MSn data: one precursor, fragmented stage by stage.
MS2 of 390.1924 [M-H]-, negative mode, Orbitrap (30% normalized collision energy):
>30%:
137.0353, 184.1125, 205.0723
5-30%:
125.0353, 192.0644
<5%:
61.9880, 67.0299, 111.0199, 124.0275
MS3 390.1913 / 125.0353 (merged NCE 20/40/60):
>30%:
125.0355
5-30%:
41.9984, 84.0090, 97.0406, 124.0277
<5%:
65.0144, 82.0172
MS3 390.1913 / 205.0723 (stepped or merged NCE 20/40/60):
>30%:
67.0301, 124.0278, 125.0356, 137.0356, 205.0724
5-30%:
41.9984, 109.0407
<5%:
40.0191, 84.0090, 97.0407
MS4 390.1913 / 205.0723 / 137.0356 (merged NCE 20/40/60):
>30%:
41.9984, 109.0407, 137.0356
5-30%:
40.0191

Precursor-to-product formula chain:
C22H24N5O2-, minus C17H19N3 gives C5H5N2O2-
C22H24N5O2-, minus C13H15N gives C9H9N4O2-, minus C3H4N2 gives C6H5N2O2-
1. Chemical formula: C22H25N5O2
2. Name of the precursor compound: 3,12-Dihydroroquefortine
3. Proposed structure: C=CC(C)(C)C12CC3C(=O)NC(Cc4cnc[nH]4)C(=O)N3C1Nc1ccccc12
4. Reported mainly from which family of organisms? Trichocomaceae
